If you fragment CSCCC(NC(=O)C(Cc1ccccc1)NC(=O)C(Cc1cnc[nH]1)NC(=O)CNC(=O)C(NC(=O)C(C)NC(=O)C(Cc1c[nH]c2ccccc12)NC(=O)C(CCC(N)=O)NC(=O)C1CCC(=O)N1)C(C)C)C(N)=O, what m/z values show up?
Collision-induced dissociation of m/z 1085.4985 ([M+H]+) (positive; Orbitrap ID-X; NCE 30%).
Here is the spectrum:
110.0713	999
159.0919	442
167.0929	395
195.0880	673
257.1402	191
285.1355	559
294.1571	208
342.1567	914
426.1783	745
433.2029	284
490.2234	213
497.2152	497
